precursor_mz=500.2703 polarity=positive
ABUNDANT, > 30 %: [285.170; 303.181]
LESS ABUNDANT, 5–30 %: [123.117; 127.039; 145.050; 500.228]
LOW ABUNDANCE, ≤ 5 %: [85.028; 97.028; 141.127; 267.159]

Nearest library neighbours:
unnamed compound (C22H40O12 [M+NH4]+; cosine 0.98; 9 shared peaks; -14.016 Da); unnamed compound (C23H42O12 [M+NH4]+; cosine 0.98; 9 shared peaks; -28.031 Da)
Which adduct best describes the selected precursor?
[M+NH4]+
Provide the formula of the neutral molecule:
C21H38O12
Product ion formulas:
303.181 C15H27O6+, 285.170 C15H25O5+, 145.050 C6H9O4+, 127.039 C6H7O3+, 123.117 C9H15+
Instrument:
Orbitrap ID-X
Energy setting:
NCE 20
